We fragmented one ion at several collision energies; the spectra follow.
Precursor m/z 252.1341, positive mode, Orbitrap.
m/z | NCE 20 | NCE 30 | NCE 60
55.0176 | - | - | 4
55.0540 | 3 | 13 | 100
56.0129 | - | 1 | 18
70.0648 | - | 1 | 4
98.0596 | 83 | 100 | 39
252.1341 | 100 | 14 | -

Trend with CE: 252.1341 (C12H18N3O3+) dominant early, 55.0540 (C4H7+) dominant late.
{"adduct": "[M+H]+", "fragments": "98.0596 C5H8NO+; 56.0129 C2H2NO+; 55.0540 C4H7+", "formula": "C12H17N3O3", "smiles": "c1(C(=O)N2CCCC2)nnc(C2CCOCC2)o1"}
